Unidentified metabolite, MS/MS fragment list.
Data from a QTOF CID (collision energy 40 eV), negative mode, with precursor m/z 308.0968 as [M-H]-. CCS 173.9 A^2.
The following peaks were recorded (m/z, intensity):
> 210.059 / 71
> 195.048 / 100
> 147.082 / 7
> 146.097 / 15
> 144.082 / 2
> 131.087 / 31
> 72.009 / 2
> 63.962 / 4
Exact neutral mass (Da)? 309.1035
Ion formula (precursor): C15H18NO4S-
Key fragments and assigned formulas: 210.059 C10H12NO2S-, 195.048 C10H11O2S-, 131.087 C10H11-, 63.962 O2S-
What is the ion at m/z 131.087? C10H11-
Seeing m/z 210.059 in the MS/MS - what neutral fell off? C5H6O2
Molecular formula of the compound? C15H19NO4S
Ring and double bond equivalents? 7
Structural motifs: carboxylic acid; sulfonamide; benzene ring
Which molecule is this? 2-(5,6,7,8-tetrahydronaphthalene-2-sulfonamido)pent-4-enoic acid
Annotation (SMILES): C=CCC(NS(=O)(=O)c1ccc2c(c1)CCCC2)C(=O)O
